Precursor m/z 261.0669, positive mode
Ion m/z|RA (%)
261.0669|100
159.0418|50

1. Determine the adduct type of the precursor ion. [M+H]+
2. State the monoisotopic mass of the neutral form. 260.0595
3. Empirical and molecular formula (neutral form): C11H11F3N2S
4. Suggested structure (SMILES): FC(F)(F)c1ccc(CSC2=NCCN2)cc1
5. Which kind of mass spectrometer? Orbitrap ID-X
6. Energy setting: 20% (normalized)
